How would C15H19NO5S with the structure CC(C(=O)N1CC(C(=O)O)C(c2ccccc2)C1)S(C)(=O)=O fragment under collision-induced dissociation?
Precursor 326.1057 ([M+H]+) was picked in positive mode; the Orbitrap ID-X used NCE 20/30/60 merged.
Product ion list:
large: [62.9897 [CH3OS+],129.0698 [C10H9+],146.0965 [C10H12N+],174.0915 [C11H12NO+],229.1101 [C14H15NO2+],280.1005 [C14H18NO3S+],308.0955 [C15H18NO4S+]]
medium: [43.0416 [C2H5N+],117.0697 [C9H9+],119.0728 [C8H9N+],128.0619 [C10H8+],144.0807 [C10H10N+],145.0648 [C10H9O+],153.0217,157.0648 [C11H9O+],173.0837 [C11H11NO+],201.1151 [C13H15NO+],228.1022 [C14H14NO2+],247.1206 [C14H17NO3+],326.1057 [C15H20NO5S+]]
